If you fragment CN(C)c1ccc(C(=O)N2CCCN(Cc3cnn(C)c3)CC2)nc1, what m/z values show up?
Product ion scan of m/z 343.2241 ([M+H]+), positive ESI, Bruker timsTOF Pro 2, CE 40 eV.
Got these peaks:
mz | Abund | Ion
95.0612 | 100 | C5H7N2+
121.0769 | 8 | C7H9N2+
149.0720 | 10 | C8H9N2O+
CCS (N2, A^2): 183.2
